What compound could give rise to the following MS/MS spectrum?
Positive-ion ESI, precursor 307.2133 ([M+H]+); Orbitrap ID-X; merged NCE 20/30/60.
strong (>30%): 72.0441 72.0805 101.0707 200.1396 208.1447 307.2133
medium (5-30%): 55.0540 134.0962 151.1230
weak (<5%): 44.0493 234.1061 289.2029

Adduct [M+H]+ -> M = 307.2133 - 1.0073 = 306.2060 Da
7 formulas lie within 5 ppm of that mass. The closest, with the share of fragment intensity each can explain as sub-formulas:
C16H26N4O2 +1.5 ppm, 99%
C13H27FN4O3 -2.3 ppm, 84%
C14H31N2O3P -3.9 ppm, 62%
C15H31ClN2O2 -4.5 ppm, 61%
Fragment-based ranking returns C16H26N4O2; error = +1.5 ppm, RDBE = 6.
Given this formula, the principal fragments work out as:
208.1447 C11H18N3O+, loss of C5H9NO
200.1396 C9H18N3O2+, loss of C7H9N
151.1230 C9H15N2+, loss of C7H12N2O2
134.0962 C9H12N+, loss of C7H15N3O2
101.0707 C4H9N2O+, loss of C12H18N2O
72.0805 C4H10N+, loss of C12H17N3O2; valine immonium
72.0441 C3H6NO+, loss of C13H21N3O
55.0540 C4H7+, loss of C12H20N4O2
44.0493 C2H6N+, loss of C14H21N3O2
Cleaved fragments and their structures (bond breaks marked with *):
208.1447 *NCC(=O)NCCN(C)c1ccccc1
200.1396 *CCNC(=O)CNC(=O)C(N)C(C)C
151.1230 *NCCN(C)c1ccccc1
134.0962 *CCN(C)c1ccccc1
The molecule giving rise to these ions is CC(C)C(N)C(=O)NCC(=O)NCCN(C)c1ccccc1 (C16H26N4O2).
